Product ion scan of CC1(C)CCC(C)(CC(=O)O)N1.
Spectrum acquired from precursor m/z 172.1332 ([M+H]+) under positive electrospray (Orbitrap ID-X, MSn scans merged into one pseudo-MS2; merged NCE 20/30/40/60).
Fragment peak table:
41.0385[2] = C3H5+
42.0338[3] = C2H4N+
43.0177[4] = C2H3O+
55.0541[22] = C4H7+
57.0572[3] = C3H7N+
67.0540[28] = C5H7+
71.0488[3] = C4H7O+
81.0696[3] = C6H9+
82.0650[4] = C5H8N+
93.0697[4] = C7H9+
95.0854[50] = C7H11+
109.1010[19] = C8H13+
112.1119[60] = C7H14N+
126.1276[6] = C8H16N+
137.0960[5] = C9H13O+
172.1333[100] = C9H18NO2+
